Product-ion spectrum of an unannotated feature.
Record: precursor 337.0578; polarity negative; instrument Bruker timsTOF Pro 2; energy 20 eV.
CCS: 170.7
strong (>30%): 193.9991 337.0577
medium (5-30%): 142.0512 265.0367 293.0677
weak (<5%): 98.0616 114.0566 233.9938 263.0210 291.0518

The [M-H]- assignment implies a neutral mass of 337.0578 + 1.0073 = 338.0651 Da.
Accurate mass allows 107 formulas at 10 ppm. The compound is C13H14ClF3N2O3 (+1.7 ppm, 6 rings plus double bonds).
Peak-by-peak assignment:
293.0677 C12H13ClF3N2O-, loss of carbon dioxide (CO2)
265.0367 C10H9ClF3N2O-, loss of C3H4O2
263.0210 C10H7ClF3N2O-, loss of C3H6O2
193.9991 C7H4ClF3N-, loss of C6H9NO3
142.0512 C6H8NO3-, loss of C7H5ClF3N
114.0566 C5H8NO2-, loss of C8H5ClF3NO
Candidate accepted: CC(C(=O)O)N(C)CC(=O)Nc1ccc(Cl)c(C(F)(F)F)c1, C13H14ClF3N2O3.
